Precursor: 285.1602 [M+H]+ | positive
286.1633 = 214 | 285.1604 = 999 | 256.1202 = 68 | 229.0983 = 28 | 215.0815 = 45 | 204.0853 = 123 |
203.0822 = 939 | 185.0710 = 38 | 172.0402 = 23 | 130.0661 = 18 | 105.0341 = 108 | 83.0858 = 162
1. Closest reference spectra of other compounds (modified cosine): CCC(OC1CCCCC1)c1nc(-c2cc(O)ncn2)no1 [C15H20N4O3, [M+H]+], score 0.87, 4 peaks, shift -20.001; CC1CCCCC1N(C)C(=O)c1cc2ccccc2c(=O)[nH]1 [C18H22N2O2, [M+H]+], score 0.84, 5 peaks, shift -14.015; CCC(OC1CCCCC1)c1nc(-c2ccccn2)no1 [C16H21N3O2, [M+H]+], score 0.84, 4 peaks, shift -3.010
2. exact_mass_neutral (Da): 284.1525
3. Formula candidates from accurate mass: C17H20N2O2 (+1.6 ppm), C12H23F3N2S (-1.7 ppm), C15H25O3P (-4.3 ppm), C12H26FO4P (-8.3 ppm), C10H25N2O5P (+9.9 ppm); 23 CHNOPSFCl formulas within 10 ppm
4. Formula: C17H20N2O2
5. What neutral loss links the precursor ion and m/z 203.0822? C6H10
6. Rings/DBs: 9
7. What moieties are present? amide; benzene ring
8. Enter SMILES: CC(N(C)C(=O)c1cc(-c2ccccc2)on1)C1(C)CC1
9. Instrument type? Bruker timsTOF Pro 2
10. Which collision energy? 20 eV
11. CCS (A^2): 169.5
